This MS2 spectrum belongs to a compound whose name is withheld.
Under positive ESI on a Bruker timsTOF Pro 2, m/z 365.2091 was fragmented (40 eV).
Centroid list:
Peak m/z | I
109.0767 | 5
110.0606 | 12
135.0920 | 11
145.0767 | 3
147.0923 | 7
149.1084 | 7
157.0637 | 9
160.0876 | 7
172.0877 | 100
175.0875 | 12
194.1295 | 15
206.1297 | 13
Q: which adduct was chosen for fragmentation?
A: [M+H]+
Q: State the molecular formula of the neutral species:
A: C20H24N6O
Q: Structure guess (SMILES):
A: Cc1cccc2c(NCC3CC(=O)N(C)C3c3cnn(C)c3C)ncnc12
